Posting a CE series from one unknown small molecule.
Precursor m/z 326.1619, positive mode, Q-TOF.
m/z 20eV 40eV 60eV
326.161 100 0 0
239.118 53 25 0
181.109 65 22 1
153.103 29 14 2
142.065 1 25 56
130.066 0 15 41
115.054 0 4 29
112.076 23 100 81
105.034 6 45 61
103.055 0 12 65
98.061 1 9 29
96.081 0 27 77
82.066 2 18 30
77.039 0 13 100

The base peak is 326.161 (C17H20N5O2+) when the collision energy is low and 77.039 (C6H5+) when it is high.
State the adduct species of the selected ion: [M+H]+
Top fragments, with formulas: 239.118 C15H15N2O+, 181.109 C8H13N4O+, 153.103 C8H13N2O+, 142.065 C10H8N+, 130.066 C9H8N+, 112.076 C6H10NO+, 98.061 C5H8NO+, 96.081 C6H10N+
Neutral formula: C17H19N5O2
Putative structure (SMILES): c1(-c2ccccc2)cc(CN2CCC(O)(Cn3ccnn3)C2)no1
